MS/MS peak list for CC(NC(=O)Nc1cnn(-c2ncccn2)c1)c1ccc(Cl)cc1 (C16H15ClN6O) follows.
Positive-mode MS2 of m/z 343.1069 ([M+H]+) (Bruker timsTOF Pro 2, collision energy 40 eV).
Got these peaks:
79.0304 2
103.0551 15
106.0404 4
108.0561 2
117.0456 2
118.0530 3
132.0562 6
133.0517 5
135.0665 2
139.0314 51
160.0631 2
161.0461 8
188.0574 100
